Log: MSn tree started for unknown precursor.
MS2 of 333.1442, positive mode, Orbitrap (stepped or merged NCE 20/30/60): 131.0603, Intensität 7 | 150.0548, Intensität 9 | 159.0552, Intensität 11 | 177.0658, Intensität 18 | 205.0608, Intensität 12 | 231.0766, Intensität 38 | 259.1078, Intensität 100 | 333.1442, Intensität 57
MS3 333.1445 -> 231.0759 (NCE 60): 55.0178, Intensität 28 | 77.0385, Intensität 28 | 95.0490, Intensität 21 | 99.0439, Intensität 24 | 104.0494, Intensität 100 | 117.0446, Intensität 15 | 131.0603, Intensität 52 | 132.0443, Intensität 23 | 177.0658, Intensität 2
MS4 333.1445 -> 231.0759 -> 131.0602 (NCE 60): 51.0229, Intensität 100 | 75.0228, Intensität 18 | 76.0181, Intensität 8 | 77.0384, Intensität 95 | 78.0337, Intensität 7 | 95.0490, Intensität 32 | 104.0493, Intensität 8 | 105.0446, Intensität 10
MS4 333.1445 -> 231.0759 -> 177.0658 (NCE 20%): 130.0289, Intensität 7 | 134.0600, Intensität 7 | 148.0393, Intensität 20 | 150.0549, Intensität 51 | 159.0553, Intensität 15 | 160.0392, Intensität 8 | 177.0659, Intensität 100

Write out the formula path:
C17H21N2O5+ -(C5H10O2)-> C12H11N2O3+ -(C4H4O3)-> C8H7N2+
C17H21N2O5+ -(C5H10O2)-> C12H11N2O3+ -(C3H2O)-> C9H9N2O2+
Adduct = [M+H]+
Formula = C17H20N2O5
Smiles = CCOC(=O)C(CC)c1cc2n(c(=O)c1C#N)CCC21OCCO1
